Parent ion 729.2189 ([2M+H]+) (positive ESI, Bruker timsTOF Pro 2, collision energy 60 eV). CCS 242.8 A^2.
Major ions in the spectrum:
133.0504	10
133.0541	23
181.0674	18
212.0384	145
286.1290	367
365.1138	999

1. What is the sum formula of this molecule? C15H19F3N2O3S
2. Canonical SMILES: Cc1ccc(C(=O)N2CCC(C(F)(F)F)CC2)cc1NS(C)(=O)=O
